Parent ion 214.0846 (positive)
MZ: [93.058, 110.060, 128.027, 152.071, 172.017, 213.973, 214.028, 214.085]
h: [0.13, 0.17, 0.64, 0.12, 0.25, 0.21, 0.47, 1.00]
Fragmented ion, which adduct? [M+Na]+
Which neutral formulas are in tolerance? C8H14FNO3 (-2.1 ppm), C11H13NO2 (+3.9 ppm)
Elemental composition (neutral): C11H13NO2
Assign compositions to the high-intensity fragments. 128.027 C9H4O+, 110.060 C6H8NO+, 93.058 C6H7N+
Structure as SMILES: O=C(O)c1ccccc1N1CCCC1
Which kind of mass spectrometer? Orbitrap ID-X
Collision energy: NCE 20
